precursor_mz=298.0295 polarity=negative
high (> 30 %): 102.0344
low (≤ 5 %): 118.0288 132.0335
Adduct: [M-H]-
Candidate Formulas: C7H14F4NO3PS (-0.1 ppm), C14H9N3O3S (+1.1 ppm), C19H6FNO2 (-4.9 ppm), C16H7F2NO3 (-8.8 ppm); 57 CHNOPSFCl formulas within 10 ppm
Formula: C14H9N3O3S
Precursor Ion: C14H8N3O3S-
Smiles: N#Cc1cccc(S(=O)(=O)Nc2noc3ccccc23)c1
Instrument: Bruker timsTOF Pro 2
Collision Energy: 60 eV
Ccs: 174.5
